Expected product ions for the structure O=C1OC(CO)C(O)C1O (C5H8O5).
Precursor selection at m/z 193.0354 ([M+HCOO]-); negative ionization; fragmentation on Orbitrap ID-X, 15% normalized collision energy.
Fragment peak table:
short [0-5%]	57.0341 [C3H5O-] 59.0135 [C2H3O2-] 85.0290 [C4H5O2-] 111.0084 [C5H3O3-]
medium [5-30%]	99.0083 [C4H3O3-] 129.0189 [C5H5O4-]
tall [30-100%]	44.9978 [CHO2-] 147.0294 [C5H7O5-]
